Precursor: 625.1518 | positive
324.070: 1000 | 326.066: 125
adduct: [2M+Na]+
formula: C13H19NO3S2
instrument: Bruker timsTOF Pro 2
collision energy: 20 eV
ccs: 235.0
